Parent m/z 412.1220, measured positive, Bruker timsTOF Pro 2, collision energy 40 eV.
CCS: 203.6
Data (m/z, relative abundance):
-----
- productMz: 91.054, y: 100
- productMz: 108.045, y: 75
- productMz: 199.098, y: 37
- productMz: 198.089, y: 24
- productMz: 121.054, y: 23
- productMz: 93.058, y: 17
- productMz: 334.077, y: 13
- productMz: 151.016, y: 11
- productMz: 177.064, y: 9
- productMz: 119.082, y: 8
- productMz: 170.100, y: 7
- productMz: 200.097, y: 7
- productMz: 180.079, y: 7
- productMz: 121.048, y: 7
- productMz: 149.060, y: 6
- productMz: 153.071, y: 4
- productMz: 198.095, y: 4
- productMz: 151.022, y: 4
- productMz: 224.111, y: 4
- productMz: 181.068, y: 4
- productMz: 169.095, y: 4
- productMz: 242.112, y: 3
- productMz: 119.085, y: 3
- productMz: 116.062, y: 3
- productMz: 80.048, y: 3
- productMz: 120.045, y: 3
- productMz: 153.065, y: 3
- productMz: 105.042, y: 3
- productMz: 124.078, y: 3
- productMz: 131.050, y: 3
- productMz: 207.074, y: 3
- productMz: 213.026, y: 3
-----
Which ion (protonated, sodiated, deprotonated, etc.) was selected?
[M+H]+
Neutral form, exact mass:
411.1140
Which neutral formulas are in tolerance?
C22H21NO5S (+1.7 ppm), C11H22Cl2F3N7O2 (-4.1 ppm), C11H20F2N9O2PS (-4.6 ppm), C13H21N3O12 (+5.4 ppm), C15H27Cl2F3NO2P (+9.4 ppm); 187 CHNOPSFCl formulas within 10 ppm
Which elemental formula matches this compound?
C22H21NO5S
Identify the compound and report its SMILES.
O=C(O)CCc1ccc(S(=O)(=O)Nc2ccc(OCc3ccccc3)cc2)cc1
